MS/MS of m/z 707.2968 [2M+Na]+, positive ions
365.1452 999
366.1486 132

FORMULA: C15H26N4OS2
INSTRUMENT: Bruker timsTOF Pro 2
COLLISION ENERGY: 40 eV
CCS: 265.8
